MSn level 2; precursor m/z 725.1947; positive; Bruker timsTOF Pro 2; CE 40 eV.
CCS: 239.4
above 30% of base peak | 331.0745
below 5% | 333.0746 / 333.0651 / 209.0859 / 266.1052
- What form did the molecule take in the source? [2M+H]+
- So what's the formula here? C17H18N2O5S
- Fragmentation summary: 331.0745 C16H15N2O4S+
- What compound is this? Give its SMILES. CNC(=O)c1ccc(S(=O)(=O)Nc2cccc(C)c2C(=O)OC)cc1
